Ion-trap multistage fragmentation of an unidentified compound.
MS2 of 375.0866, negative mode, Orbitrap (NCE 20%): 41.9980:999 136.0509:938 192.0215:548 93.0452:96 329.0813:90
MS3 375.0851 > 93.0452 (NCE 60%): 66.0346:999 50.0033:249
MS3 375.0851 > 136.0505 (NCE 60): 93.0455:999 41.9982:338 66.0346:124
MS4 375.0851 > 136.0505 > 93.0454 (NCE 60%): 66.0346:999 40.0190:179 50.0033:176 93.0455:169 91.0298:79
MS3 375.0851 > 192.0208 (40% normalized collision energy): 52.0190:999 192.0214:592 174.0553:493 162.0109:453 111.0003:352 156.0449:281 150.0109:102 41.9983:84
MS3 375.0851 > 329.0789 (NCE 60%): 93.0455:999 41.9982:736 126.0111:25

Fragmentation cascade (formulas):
C17H16ClN4O4- -(C12H11ClN2O4)-> C5H5N2-
C17H16ClN4O4- -(CH2O2)-> C16H14ClN4O2-
Q: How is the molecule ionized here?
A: [M+HCOO]-
Q: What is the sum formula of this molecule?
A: C16H15ClN4O2
Q: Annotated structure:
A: C1(=O)CC(NC(=O)Nc2cccnc2)CN1c1ccc(Cl)cc1
